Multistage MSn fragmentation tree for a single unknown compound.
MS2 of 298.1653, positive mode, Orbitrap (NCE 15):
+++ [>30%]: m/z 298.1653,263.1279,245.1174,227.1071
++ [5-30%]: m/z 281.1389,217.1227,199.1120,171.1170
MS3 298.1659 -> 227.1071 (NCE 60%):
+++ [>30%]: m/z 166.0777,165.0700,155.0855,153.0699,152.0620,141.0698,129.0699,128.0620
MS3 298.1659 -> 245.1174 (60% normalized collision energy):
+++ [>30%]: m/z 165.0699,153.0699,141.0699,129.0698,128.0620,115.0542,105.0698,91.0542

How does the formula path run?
C15H24NO5+ -(H9NO3)-> C15H15O2+
C15H24NO5+ -(H7NO2)-> C15H17O3+
PRECURSOR_TYPE:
[M+NH4]+
From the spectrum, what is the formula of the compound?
C15H20O5
Compound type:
Prenol lipids / Terpene lactones
Identify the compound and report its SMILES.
C=C1C(=O)OC2C1C(O)CC1(C)C(O)CCC(C=O)C21
